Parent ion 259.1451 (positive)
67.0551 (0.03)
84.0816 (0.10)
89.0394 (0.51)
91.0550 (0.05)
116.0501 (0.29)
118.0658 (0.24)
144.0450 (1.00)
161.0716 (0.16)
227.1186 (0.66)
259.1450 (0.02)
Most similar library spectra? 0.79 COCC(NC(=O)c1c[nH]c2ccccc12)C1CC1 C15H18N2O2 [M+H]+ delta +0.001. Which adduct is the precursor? [M+H]+. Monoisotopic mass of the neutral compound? 258.1368. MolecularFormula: C15H18N2O2. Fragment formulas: 227.1186 C14H15N2O+, 161.0716 C9H9N2O+, 144.0450 C9H6NO+, 118.0658 C8H8N+, 116.0501 C8H6N+, 84.0816 C5H10N+, 67.0551 C5H7+. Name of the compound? rac-N-[(1R,2R)-2-methoxycyclopentyl]-1H-indole-2-carboxamide. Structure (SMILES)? O(C)C1CCCC1NC(=O)c1cc2ccccc2[nH]1. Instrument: Bruker timsTOF Pro 2. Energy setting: stepped 20/40/60 eV. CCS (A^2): 161.7.
